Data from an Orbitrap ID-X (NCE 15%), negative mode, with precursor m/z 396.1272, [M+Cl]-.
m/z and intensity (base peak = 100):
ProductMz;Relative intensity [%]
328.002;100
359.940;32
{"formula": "C17H23N5O2S", "rdbe": "9", "smiles": "O=C(CC1CCN(c2nnc(-c3ccon3)s2)CC1)NC1CCCC1", "name": "N-cyclopentyl-2-{1-[5-(1,2-oxazol-3-yl)-1,3,4-thiadiazol-2-yl]piperidin-4-yl}acetamide"}
